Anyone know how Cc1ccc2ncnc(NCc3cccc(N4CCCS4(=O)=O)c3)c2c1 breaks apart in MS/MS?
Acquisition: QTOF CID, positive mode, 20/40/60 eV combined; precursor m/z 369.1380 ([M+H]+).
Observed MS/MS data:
91.0544:32[C7H7+] 117.0623:3 118.0654:52[C8H8N+] 129.0699:2[C10H9+] 130.0664:2[C9H8N+] 131.0730:3[C9H9N+] 146.0967:3[C10H12N+] 210.0589:31[C10H12NO2S+] 212.0561:2 277.1453:38[C17H17N4+] 369.1387:100[C19H21N4O2S+]
